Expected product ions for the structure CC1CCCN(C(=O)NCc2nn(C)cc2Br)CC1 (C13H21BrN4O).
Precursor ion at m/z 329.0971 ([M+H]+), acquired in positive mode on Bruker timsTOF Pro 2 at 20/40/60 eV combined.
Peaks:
84.0818:16
93.0459:2
95.0865:5
97.1020:9
98.0985:11
112.1130:5
114.1285:37
140.1079:100
172.9717:67
215.9772:12
286.0922:7
329.0977:86
